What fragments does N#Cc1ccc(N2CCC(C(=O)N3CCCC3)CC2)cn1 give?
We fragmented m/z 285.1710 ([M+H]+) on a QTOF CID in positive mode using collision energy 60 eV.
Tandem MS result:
72.0817 : 14 [C4H10N+]
76.0191 : 10 [C5H2N+]
103.0297 : 100 [C6H3N2+]
105.0455 : 17 [C6H5N2+]
130.0404 : 66 [C7H4N3+]
132.0564 : 58 [C7H6N3+]
144.0561 : 14 [C8H6N3+]
156.0566 : 14 [C9H6N3+]
157.0663 : 13
158.0714 : 17 [C9H8N3+]
170.0723 : 18 [C10H8N3+]
182.0717 : 11 [C11H8N3+]
184.0875 : 24 [C11H10N3+]
194.0718 : 10 [C12H8N3+]
196.0874 : 16 [C12H10N3+]
